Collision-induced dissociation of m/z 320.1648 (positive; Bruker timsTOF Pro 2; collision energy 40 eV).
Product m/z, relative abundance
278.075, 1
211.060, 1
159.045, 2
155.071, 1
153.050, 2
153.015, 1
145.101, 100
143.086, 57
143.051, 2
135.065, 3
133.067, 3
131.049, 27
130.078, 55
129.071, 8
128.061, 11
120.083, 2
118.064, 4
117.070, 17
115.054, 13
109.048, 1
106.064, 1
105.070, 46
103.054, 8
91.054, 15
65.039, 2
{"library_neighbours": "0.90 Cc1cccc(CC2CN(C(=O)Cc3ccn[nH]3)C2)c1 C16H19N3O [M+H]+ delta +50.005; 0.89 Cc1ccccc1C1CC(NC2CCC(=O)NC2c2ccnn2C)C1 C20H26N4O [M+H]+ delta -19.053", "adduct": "[M+H-H2O]+", "candidate_formulas": "C21H23NO3 (+0.9 ppm), C19H22F3NO (+8.1 ppm), C18H27NO3S (-9.1 ppm); 37 CHNOPSFCl formulas within 10 ppm", "formula": "C21H23NO3", "fragments": "145.101 C11H13+; 143.086 C11H11+; 131.049 C9H7O+; 130.078 C10H10+; 117.070 C9H9+; 115.054 C9H7+; 105.070 C8H9+; 91.054 C7H7+", "smiles": "Cc1cccc(CC2CN(C(=O)CC(C(=O)O)c3ccccc3)C2)c1"}
